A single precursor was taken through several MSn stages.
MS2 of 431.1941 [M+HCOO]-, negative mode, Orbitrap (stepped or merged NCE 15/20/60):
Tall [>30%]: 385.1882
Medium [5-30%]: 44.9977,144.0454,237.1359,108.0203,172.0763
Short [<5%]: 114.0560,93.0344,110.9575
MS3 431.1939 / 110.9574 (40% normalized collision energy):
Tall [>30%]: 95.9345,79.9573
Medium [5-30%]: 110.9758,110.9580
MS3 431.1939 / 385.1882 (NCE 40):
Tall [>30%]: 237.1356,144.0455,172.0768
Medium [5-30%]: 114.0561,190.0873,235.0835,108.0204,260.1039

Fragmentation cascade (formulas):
C21H27N4O6-, minus CH2O2 gives C20H25N4O4-
FORMULA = C20H26N4O4
SMILES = CCOc1ccccc1C(=O)N1CCCC1C(=O)Nc1cnn(CCOC)c1
